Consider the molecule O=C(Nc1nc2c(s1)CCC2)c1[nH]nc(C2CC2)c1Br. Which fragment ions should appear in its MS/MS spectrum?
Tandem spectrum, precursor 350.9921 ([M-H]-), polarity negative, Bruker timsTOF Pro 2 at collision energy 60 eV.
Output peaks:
+++ above 30% of base peak | 78.920	105.046	117.930	139.033
++ 5-30% | 97.011	112.023	184.971
+ below 5% | 106.044	138.025	173.047	184.975	252.975
CCS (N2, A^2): 176.7
